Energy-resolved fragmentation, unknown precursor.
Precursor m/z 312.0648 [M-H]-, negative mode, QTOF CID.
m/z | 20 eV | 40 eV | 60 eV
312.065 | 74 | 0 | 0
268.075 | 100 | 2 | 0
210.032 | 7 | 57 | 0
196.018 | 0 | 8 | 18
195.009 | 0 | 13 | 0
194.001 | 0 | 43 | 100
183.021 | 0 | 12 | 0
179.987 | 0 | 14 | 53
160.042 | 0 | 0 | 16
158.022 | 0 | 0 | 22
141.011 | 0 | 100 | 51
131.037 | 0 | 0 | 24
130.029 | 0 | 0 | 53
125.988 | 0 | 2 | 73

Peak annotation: 268.075 C13H15ClNO3-, 210.032 C10H9ClNO2-, 196.018 C9H7ClNO2-, 183.021 C9H8ClO2-, 179.987 C8H3ClNO2-, 160.042 C9H6NO2-, 141.011 C7H6ClO-, 131.037 C8H5NO-. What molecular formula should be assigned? C14H16ClNO5. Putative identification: 2-[4-(4-chloro-3-methoxybenzoyl)morpholin-3-yl]acetic acid. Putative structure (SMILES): COc1cc(C(=O)N2CCOCC2CC(=O)O)ccc1Cl.
